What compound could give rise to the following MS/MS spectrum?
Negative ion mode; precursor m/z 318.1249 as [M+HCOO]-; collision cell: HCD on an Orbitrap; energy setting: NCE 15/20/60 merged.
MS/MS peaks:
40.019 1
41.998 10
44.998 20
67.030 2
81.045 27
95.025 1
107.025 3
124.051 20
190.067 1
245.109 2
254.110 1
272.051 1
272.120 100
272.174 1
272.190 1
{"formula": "C15H16FN3O", "rdbe": "9", "smiles": "N(C(=O)Cc1ccn[nH]1)C1CC1(C)c1ccc(F)cc1"}
